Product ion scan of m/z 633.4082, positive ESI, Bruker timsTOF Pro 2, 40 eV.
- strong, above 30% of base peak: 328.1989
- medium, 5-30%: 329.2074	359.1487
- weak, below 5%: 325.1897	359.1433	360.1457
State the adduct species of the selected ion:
[2M+Na]+
Proposed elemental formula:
C17H27N3O2
Annotate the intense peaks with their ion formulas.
328.1989 C17H27N3NaO2+
